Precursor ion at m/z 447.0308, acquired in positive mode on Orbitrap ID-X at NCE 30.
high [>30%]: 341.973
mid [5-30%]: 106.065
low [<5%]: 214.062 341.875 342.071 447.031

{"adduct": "[M+H]+", "formula": "C18H15IN4O2", "smiles": "[nH]1c(=O)n(C(C)c2ccccn2)c2c1cnc1cc(I)c(OC)cc12", "name": "(R)-7-iodo-8-methoxy-1-(1-(pyridin-2-yl)ethyl)-1H-imidazo[4,5-c]quinolin-2(3H)-one"}
